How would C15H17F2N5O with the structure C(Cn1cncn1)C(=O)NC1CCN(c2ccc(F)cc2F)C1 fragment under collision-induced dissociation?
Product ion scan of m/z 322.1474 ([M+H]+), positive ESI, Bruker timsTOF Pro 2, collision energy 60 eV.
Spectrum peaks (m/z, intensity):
"mz","intensity","assignment"
"95.0294","0.05","C6H4F+"
"113.0201","0.18","C6H3F2+"
"120.0248","0.14","C7H3FN+"
"127.0355","0.09","C7H5F2+"
"128.0333","0.03",""
"140.0311","1.00","C7H4F2N+"
"142.0468","0.17","C7H6F2N+"
"148.0307","0.06",""
"154.0468","0.05","C8H6F2N+"
"162.0724","0.04",""
"166.0470","0.05","C9H6F2N+"
"180.0625","0.11","C10H8F2N+"
"182.0782","0.26","C10H10F2N+"
